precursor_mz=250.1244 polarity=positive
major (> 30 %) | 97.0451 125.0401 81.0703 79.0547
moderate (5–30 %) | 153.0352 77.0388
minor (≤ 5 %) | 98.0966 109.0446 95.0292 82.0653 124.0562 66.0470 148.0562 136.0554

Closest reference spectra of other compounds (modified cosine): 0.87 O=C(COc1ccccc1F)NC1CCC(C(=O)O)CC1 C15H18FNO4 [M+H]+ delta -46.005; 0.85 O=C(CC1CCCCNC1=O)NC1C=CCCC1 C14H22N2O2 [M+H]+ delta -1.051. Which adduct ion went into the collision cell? [M+H]+. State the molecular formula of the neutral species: C14H16FNO2. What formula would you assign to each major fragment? 125.0401 C7H6FO+; 97.0451 C6H6F+; 81.0703 C6H9+. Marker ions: 109.0446 = fluorobenzyl; 77.0388 = phenyl. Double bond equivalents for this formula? 7. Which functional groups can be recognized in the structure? carboxylic acid; tertiary amine; benzene ring; pyrrolidine; aryl fluoride. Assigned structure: CC12CC(CN1C(C(=O)O)c1ccc(F)cc1)C2. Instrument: Bruker timsTOF Pro 2. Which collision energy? 40 eV. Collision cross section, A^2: 152.2.
